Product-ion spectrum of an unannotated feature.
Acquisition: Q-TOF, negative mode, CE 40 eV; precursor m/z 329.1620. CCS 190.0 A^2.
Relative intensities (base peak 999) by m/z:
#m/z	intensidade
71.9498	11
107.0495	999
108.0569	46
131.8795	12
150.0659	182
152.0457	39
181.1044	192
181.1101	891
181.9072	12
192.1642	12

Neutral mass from [M-H]-: 329.1620 + 1.0073 = 330.1693 Da.
41 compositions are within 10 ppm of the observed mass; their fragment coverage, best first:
C17H22N4O3 +0.3 ppm, 99%
C14H23FN4O4 -3.2 ppm, 99%
C13H26N6S2 +9.8 ppm, 99%
The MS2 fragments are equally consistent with C17H22N4O3 and with C13H26N6S2; C17H22N4O3 is the formula (+0.3 ppm, RDBE 9).
Interpreting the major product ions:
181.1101 C8H13N4O-, loss of C9H8O2
150.0659 C7H8N3O-, loss of C10H13NO2
108.0569 C5H6N3-, loss of C12H15NO3
107.0495 C7H7O-, loss of C10H14N4O2
Fragment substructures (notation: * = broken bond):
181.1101 *N(C)CC1OCCC1c1ncn[nH]1
150.0659 *CC1OCCC1c1ncn[nH]1
108.0569 *CCC(*)c1ncn[nH]1
107.0495 *Oc1ccccc1C
Identification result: N-methyl-2-(2-methylphenoxy)-N-{[(2S,3S)-3-(1H-1,2,4-triazol-5-yl)oxolan-2-yl]methyl}acetamide (C17H22N4O3) with SMILES Cc1ccccc1OCC(=O)N(C)CC1OCCC1c1ncn[nH]1.
